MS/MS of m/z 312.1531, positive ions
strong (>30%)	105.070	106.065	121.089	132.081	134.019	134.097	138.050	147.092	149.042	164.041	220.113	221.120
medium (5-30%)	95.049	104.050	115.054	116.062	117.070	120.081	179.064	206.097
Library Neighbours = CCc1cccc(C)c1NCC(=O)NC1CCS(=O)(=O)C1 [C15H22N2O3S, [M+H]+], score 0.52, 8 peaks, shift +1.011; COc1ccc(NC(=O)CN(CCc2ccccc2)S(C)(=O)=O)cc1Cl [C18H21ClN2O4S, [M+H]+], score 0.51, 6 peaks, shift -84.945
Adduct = [M+H]+
Formula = C18H21N3S
Fragments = 221.120 C16H15N+; 164.041 C8H8N2S+; 134.097 C9H12N+; 132.081 C9H10N+; 105.070 C8H9+
Rdbe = 10
Smiles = CCC1(c2ccccc2)NC(=S)N(c2ccc(C)c(C)c2)N1
Instrument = Orbitrap ID-X
Collision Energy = 60% (normalized)
